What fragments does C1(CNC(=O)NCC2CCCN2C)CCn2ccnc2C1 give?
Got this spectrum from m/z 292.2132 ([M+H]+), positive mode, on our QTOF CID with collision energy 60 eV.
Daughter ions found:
**S over 30%** 121.077, 122.084, 178.098
**M 5 to 30%** 70.065, 81.045, 82.053, 95.061, 98.097, 106.053, 107.061, 119.061, 120.069, 135.092
**W up to 5%** 80.049, 133.077, 141.100
CCS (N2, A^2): 162.1
